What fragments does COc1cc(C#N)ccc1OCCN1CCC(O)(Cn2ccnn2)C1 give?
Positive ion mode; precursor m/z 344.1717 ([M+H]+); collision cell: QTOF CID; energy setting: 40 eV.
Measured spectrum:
259.1447 37
148.0395 31
126.0918 40
112.0761 31
110.0966 51
108.0812 100
98.0605 34
96.0810 60
